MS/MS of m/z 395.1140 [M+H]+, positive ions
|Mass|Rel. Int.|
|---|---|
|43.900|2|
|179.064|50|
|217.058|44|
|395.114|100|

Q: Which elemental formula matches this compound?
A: C18H17F3N4OS
Q: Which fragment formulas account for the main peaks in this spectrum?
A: 217.058 C9H8F3N2O+, 179.064 C9H11N2S+
Q: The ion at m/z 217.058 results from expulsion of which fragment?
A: C9H10N2S
Q: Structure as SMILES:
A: Cc1nn(CCNC(=O)c2ccc(C(F)(F)F)nc2)c(C)c1-c1ccsc1
Q: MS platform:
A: Orbitrap ID-X
Q: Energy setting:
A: 20% (normalized)
